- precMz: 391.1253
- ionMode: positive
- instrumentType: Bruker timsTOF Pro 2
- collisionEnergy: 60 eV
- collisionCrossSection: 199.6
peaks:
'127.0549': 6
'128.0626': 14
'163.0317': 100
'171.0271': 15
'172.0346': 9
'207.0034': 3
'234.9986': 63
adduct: [M+H]+
formula: C20H23ClN2O2S
smiles: CC(=O)N(C)C1CCN(C(=O)c2cc(C)c(-c3cccc(Cl)c3)s2)CC1
